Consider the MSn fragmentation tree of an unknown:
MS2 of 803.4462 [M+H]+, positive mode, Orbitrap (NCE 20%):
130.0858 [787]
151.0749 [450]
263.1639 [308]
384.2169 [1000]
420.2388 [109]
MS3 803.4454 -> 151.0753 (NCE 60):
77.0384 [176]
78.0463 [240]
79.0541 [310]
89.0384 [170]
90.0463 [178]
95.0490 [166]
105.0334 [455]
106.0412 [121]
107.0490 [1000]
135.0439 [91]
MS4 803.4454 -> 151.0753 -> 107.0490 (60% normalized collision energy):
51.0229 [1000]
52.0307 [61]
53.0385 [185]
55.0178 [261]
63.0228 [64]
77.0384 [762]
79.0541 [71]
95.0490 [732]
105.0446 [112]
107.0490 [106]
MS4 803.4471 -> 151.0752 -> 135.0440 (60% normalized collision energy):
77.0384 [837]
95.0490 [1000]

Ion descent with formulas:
C46H63N2O10+ -(C37H52N2O8)-> C9H11O2+ -(C2H4O)-> C7H7O+
C46H63N2O10+ -(C37H52N2O8)-> C9H11O2+ -(CH4)-> C8H7O2+
Which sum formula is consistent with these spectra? C46H62N2O10. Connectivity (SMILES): COc1ccc(CCC(OC(=O)C2CCCCN2C(=O)C(c2cc(OC)c(OC)c(OC)c2)C2CCCCC2)c2cccc(OCCN3CCOCC3)c2)cc1OC. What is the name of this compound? SAFit2.
